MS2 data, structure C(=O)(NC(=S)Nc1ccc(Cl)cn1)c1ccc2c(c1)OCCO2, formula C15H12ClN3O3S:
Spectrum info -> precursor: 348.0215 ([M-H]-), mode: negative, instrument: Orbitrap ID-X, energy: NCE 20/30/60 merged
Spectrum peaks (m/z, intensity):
ABUNDANT, >30%: 178.050 | LESS ABUNDANT, 5-30%: 41.998 127.006
